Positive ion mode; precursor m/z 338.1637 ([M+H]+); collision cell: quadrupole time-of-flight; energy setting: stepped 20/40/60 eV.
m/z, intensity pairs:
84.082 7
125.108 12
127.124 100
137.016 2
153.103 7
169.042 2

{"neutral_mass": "337.1557", "formula": "C17H24ClN3O2", "smiles": "COCC(NC(=O)N1CCN2CCCC2C1)c1ccc(Cl)cc1"}
